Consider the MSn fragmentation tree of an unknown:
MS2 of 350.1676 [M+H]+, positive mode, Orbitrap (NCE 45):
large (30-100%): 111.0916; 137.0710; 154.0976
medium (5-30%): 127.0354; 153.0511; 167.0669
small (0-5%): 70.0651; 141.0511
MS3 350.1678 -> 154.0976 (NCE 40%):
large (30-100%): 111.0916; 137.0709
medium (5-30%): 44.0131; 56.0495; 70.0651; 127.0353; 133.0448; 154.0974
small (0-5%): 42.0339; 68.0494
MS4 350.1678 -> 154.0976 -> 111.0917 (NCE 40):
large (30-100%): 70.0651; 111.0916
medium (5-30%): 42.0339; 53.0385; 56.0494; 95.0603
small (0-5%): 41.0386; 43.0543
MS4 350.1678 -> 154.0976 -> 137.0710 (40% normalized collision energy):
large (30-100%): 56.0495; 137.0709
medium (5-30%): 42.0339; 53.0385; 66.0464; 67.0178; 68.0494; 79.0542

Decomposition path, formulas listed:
C18H22F2N3O2+ -(C11H10F2O)-> C7H12N3O+ -(CHNO)-> C6H11N2+
C18H22F2N3O2+ -(C11H10F2O)-> C7H12N3O+ -(H3N)-> C7H9N2O+
Based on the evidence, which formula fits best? C18H21F2N3O2
Tentative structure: Cc1nn(C)c(C)c1C(=O)NC1(c2ccc(F)cc2F)CCOCC1
